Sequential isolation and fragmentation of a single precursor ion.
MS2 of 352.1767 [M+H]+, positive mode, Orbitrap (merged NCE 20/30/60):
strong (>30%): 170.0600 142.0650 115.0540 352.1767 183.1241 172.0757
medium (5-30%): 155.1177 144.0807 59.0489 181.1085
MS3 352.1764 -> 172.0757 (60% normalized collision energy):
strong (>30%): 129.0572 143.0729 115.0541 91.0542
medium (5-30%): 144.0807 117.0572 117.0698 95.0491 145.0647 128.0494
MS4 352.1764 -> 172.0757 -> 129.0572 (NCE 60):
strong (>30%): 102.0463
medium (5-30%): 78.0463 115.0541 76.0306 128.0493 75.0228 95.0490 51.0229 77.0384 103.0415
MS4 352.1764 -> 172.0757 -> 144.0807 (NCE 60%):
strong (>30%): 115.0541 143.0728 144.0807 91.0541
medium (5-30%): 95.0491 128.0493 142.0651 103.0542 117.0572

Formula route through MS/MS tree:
C19H22N5O2+ -(C8H12N4O)-> C11H10NO+ -(C2H3O)-> C9H7N+
C19H22N5O2+ -(C8H12N4O)-> C11H10NO+ -(CO)-> C10H10N+
What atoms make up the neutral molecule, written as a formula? C19H21N5O2. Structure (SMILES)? COCCn1nnc2c1CCN(C(=O)c1cnc3ccccc3c1C)C2.
